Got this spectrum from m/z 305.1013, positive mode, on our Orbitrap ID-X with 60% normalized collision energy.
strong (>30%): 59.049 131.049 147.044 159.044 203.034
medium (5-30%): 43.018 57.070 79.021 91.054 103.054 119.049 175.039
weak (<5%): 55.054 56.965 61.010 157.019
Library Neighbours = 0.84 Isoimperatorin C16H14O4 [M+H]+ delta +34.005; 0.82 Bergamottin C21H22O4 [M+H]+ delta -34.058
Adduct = [M+H]+
Neutral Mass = 304.0947
Formula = C16H16O6
Fragments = 203.034 C11H7O4+, 175.039 C10H7O3+, 159.044 C10H7O2+, 59.049 C3H7O+, 57.070 C4H9+
Class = Phenylpropanoids and polyketides > Coumarins and derivatives
Np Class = Shikimates and Phenylpropanoids; Coumarins
Groups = alcohol, benzene ring, furan
Name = Oxypeucedanin
Smiles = CC(C)(O)C(O)COc1c2ccoc2cc2oc(=O)ccc12
Reported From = Prangos pabularia, Prangos latiloba, Prangos bucharica, Angelica dahurica and 10 more
